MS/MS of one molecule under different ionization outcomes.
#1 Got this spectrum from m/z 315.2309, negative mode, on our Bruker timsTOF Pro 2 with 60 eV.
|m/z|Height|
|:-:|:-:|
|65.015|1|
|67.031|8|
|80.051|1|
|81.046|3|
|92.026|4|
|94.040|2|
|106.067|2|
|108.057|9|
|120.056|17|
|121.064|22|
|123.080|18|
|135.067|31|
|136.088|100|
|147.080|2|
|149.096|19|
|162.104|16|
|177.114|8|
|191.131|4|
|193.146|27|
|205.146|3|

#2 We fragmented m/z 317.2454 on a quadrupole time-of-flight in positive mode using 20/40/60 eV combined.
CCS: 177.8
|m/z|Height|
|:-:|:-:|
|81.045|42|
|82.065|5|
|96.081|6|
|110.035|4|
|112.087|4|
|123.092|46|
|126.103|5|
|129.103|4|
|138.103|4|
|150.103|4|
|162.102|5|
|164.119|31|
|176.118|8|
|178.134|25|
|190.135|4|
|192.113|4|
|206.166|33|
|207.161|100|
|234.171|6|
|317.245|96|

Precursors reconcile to 316.2382 from 315.2309 as [M-H]-, 316.2381 from 317.2454 as [M+H]+.
Assigned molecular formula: C17H28N6. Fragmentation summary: from the [M-H]- precursor, 193.146 C10H17N4-; 149.096 C8H11N3-; 136.088 C7H10N3-; 135.067 C6H7N4-; 121.064 C6H7N3-. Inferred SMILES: CC(C)c1nc(C2CCCCN2Cc2nccn2C(C)C)n[nH]1. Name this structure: 2-[5-(propan-2-yl)-1H-1,2,4-triazol-3-yl]-1-{[1-(propan-2-yl)-1H-imidazol-2-yl]methyl}piperidine.
